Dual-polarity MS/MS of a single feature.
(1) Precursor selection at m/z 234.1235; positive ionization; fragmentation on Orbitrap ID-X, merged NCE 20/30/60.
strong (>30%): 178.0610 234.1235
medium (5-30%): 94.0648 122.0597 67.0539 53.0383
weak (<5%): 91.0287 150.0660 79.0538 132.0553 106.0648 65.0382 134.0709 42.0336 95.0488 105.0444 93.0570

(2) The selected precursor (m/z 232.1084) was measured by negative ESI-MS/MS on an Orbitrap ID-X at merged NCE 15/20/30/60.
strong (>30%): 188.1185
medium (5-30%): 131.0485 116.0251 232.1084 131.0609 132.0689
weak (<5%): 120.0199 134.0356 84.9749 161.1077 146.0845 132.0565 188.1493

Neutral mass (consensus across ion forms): 233.1162 from 234.1235 as [M+H]+, 233.1157 from 232.1084 as [M-H]-
Question: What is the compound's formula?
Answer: C12H15N3O2
Question: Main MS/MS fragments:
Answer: from the [M-H]- precursor, 188.1185 C11H14N3-; 134.0356 C6H4N3O-; 131.0485 C7H5N3-; 116.0251 C6H2N3-
Question: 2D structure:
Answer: CCC(C)n1ncc2c(C(=O)O)cc(C)nc21
Question: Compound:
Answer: 1-(butan-2-yl)-6-methyl-1H-pyrazolo[3,4-b]pyridine-4-carboxylic acid
